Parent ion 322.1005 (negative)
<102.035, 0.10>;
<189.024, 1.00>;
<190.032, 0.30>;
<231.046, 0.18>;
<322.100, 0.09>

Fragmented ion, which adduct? [M-H]-
Mass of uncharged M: 323.1092
Formulas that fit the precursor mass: C19H18NO2P (+0.8 ppm), C17H19ClFNO2 (-3.3 ppm), C10H13N9O4 (-3.9 ppm), C10H18F5N3OS (-4.0 ppm), C18H17N3OS (-4.5 ppm); 28 CHNOPSFCl formulas within 5 ppm
From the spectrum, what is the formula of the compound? C18H17N3OS
Precursor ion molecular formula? C18H16N3OS-
What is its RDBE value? 12
Substructures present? ketone; benzene ring; thiazole
Connectivity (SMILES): Cc1ccc(C(=O)c2sc(NCc3ccccc3)nc2N)cc1
Which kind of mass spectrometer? Orbitrap ID-X
Collision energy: NCE 45
